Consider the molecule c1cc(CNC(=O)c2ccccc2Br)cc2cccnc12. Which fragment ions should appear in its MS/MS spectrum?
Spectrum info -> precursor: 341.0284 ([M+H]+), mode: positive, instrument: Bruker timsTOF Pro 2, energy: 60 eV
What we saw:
115.055 → 93
129.058 → 113 C9H7N+
130.066 → 456 C9H8N+
142.066 → 615 C10H8N+
143.074 → 1000 C10H9N+
154.950 → 742 C6H4Br+
157.077 → 620 C10H9N2+
182.946 → 585 C7H4BrO+
